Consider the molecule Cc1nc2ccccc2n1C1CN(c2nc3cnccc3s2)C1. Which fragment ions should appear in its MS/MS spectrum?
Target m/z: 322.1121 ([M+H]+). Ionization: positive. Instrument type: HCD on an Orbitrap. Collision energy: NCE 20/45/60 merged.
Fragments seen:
135.0011	88	C6H3N2S+
137.0168	58	C6H5N2S+
159.0916	529	C10H11N2+
163.0325	128	C8H7N2S+
164.0277	228	C7H6N3S+
190.0434	355	C9H8N3S+
322.1117	999	C17H16N5S+
